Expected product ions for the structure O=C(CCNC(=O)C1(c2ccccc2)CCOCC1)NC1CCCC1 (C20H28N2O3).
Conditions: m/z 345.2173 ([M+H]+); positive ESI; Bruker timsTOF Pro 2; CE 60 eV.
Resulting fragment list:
91.0549 | 100
131.0866 | 56
103.0552 | 45
105.0707 | 39
117.0706 | 26
128.0629 | 20
143.0863 | 12
115.0550 | 12
